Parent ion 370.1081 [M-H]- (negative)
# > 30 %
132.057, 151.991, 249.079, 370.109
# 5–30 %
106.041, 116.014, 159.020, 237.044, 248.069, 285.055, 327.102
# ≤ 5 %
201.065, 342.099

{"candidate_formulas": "C9H20F3N3O9 (+0.6 ppm), C18H18ClN5O2 (+1.3 ppm), C16H23ClN3O3P (-3.2 ppm), C17H22ClNO6 (+4.9 ppm); 106 CHNOPSFCl formulas within 10 ppm", "formula": "C18H18ClN5O2", "rdbe": "12", "smiles": "CCCNC(=O)c1ccc(NC(=O)c2cnc3n[nH]c(C)c3c2)cc1Cl", "instrument": "Bruker timsTOF Pro 2", "collision_energy": "40 eV", "ccs": "197.5"}
